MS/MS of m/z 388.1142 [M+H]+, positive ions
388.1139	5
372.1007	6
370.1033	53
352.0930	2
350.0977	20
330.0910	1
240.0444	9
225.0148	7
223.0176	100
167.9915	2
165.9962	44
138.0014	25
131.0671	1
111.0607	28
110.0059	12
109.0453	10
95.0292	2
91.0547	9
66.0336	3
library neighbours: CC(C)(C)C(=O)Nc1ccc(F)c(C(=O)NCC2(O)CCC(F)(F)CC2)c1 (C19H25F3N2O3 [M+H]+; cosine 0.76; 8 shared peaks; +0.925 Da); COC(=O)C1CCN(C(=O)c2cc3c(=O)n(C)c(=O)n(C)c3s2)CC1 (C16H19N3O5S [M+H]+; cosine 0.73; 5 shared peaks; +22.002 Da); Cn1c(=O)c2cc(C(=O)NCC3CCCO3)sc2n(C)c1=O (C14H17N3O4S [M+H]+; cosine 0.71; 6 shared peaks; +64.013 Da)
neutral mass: 387.1064
formula: C16H19F2N3O4S
smiles: Cn1c(=O)c2cc(C(=O)NCC3(O)CCC(F)(F)CC3)sc2n(C)c1=O
instrument: Bruker timsTOF Pro 2
collision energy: stepped 20/40/60 eV
ccs: 191.6
